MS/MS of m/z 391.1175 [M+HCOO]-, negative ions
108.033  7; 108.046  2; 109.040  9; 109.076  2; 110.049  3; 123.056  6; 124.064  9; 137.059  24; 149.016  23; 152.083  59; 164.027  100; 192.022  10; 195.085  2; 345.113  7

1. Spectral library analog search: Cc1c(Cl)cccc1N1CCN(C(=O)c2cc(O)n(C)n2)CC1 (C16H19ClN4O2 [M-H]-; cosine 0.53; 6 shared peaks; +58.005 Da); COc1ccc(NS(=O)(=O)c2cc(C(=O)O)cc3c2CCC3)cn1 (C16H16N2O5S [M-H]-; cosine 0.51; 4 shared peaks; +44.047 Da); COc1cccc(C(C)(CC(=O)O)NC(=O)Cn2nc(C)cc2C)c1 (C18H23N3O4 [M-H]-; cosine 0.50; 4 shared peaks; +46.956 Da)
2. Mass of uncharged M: 346.1197
3. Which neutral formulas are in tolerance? C17H19ClN4O2 (-1.0 ppm), C10H18F4N6OS (-1.7 ppm), C13H20FN4O4P (-3.8 ppm), C17H24ClFO2S (+6.8 ppm); 84 CHNOPSFCl formulas within 10 ppm
4. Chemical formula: C17H19ClN4O2
5. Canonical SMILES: Cn1nc(O)c2c1CN(C(=O)NC1CCc3cc(Cl)ccc31)CC2
6. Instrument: Bruker timsTOF Pro 2
7. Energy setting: 40 eV
8. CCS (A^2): 193.4
